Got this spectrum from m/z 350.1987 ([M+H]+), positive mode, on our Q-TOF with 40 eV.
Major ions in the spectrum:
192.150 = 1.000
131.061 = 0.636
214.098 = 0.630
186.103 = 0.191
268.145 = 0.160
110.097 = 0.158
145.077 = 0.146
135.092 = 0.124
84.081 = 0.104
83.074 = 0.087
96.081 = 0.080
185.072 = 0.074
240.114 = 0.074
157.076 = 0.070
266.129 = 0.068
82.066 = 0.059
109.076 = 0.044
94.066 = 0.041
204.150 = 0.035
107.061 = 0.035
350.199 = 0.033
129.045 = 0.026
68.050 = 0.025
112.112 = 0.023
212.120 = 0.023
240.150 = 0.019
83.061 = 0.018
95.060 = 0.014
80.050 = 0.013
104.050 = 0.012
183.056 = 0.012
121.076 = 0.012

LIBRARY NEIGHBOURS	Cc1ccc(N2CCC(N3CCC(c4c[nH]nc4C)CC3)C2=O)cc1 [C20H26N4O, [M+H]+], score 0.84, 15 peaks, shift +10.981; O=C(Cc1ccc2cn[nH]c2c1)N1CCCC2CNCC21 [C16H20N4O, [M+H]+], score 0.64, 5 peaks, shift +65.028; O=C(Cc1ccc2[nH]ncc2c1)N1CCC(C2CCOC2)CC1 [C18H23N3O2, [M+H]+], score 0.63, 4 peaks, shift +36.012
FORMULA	C20H23N5O
GROUPS	lactam; tertiary amine; nitrile; benzene ring; piperidine; pyrazole
NAME	4-{3-[4-(3-methyl-1H-pyrazol-4-yl)piperidin-1-yl]-2-oxopyrrolidin-1-yl}benzonitrile
SMILES	C1CN(C2CCN(c3ccc(C#N)cc3)C2=O)CCC1c1c[nH]nc1C
